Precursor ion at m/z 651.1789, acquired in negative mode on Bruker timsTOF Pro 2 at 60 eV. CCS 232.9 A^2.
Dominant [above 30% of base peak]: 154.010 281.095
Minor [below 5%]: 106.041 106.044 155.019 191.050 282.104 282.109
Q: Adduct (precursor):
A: [2M-H]-
Q: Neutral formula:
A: C14H18N2O5S
Q: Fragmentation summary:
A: 281.095 C13H17N2O3S-
Q: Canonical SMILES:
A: CN1CCN(S(=O)(=O)c2ccc(CC(=O)O)cc2)CCC1=O
Q: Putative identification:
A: 2-{4-[(4-methyl-5-oxo-1,4-diazepan-1-yl)sulfonyl]phenyl}acetic acid
